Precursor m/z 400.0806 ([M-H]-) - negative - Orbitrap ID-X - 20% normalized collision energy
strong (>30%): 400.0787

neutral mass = 401.0877
formula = C19H17ClFN5S
precursor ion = C19H16ClFN5S-
